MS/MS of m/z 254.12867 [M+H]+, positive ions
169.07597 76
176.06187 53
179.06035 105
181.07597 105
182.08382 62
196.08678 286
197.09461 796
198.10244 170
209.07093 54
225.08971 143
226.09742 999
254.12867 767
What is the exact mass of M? 253.1215. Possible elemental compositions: C15H15N3O (-0.5 ppm), C7H17ClFN7 (-1.6 ppm), C7H19N5O3S (+2.1 ppm), C10H15F4N3 (+4.7 ppm), C12H16FN3O2 (-5.0 ppm). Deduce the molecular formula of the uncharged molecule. C15H15N3O. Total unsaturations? 10. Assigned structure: CCOc1ccc2nc3cc(N)ccc3c(N)c2c1. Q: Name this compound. Ethacridine. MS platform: Orbitrap ID-X, MSn scans merged into one pseudo-MS2. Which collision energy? merged NCE 20/40/45/60.
